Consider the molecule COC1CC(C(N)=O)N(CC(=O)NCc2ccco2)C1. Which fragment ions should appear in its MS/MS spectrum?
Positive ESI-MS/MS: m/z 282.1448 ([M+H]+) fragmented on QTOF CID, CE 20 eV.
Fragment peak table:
strong (>30%): 237.1244 [C12H17N2O3+]
medium (5-30%): 81.0347 [C5H5O+] 157.0979 [C7H13N2O2+]
weak (<5%): 137.0717 [C7H9N2O+] 282.1459 [C13H20N3O4+] 100.0766 [C5H10NO+] 205.0979 [C11H13N2O2+]
Collision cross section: 166.9
